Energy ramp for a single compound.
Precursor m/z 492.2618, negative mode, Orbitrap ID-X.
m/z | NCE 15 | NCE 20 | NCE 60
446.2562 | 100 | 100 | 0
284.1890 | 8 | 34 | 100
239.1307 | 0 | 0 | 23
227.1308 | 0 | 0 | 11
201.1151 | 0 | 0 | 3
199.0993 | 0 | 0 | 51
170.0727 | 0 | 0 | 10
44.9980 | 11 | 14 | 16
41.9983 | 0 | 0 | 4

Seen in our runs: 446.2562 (C26H32N5O2-) tops the low-energy scan, 284.1890 (C16H22N5-) tops the high-energy scan.
adduct: [M+HCOO]-
fragments: 446.2562 C26H32N5O2-, 284.1890 C16H22N5-, 239.1307 C14H15N4-, 227.1308 C13H15N4-, 199.0993 C11H11N4-, 170.0727 C10H8N3-
formula: C26H33N5O2
class: Benzenoids > Benzene and substituted derivatives
name: 1-[3'-(CYCLOPENTYLAMINO)-1'H-SPIRO[PIPERIDINE-4,2'-PYRIDO[2,3-B]PYRAZIN]-1-YL]-2-(4-ETHOXYPHENYL)ETHAN-1-ONE
smiles: CCOc1ccc(CC(=O)N2CCC3(CC2)Nc2cccnc2N=C3NC2CCCC2)cc1
